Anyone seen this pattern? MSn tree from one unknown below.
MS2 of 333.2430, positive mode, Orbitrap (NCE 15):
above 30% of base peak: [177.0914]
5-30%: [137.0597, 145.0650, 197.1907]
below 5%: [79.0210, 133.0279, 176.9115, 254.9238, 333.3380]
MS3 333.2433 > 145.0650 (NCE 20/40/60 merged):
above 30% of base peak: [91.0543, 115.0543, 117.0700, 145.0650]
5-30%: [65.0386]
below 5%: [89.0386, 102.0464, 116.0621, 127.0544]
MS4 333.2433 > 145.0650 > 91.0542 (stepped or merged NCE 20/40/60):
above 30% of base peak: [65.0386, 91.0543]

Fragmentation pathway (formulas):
C21H33O3+ -(C11H24O2)-> C10H9O+ -(C3H2O)-> C7H7+
1. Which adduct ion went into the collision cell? [M+H-H2O]+
2. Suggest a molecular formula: C21H34O4
3. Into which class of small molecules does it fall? Methoxyphenols
4. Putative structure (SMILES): CCCCCCCCCC(O)CC(=O)CCc1ccc(O)c(OC)c1
5. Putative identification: 10-Gingerol
6. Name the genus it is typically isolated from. Zingiber
